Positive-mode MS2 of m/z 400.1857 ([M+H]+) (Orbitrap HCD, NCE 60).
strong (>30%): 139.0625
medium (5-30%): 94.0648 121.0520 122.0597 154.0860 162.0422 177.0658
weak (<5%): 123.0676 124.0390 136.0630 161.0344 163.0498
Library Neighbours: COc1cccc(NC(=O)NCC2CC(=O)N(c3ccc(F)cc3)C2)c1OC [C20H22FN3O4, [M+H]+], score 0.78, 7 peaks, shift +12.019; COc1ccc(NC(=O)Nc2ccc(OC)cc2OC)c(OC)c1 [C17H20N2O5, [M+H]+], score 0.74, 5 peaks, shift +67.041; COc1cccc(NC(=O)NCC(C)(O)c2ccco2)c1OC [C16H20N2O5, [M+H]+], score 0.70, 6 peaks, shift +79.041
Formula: C21H25N3O5
Fragments: 177.0658 C9H9N2O2+, 162.0422 C8H6N2O2+, 154.0860 C8H12NO2+, 139.0625 C7H9NO2+, 122.0597 C7H8NO+, 121.0520 C7H7NO+, 94.0648 C6H8N+
Smiles: O=C(Nc1ccc2c(c1)N(C)C(=O)C(C)(C)CO2)Nc1cccc(OC)c1OC
